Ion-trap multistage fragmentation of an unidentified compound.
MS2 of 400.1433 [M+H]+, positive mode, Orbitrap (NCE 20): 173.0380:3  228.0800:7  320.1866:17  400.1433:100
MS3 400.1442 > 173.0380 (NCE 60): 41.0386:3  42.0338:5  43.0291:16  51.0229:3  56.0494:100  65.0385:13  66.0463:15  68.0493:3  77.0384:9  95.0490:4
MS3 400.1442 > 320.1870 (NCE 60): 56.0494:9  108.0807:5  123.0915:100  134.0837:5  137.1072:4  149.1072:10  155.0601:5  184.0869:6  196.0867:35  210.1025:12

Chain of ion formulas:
C19H22N5O3S+ -(C13H13N3O)-> C6H9N2O2S+
{"formula": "C19H21N5O3S", "smiles": "Cc1nn(C)c(C)c1S(=O)(=O)N1CC(n2nc(-c3ccccc3)ccc2=O)C1"}
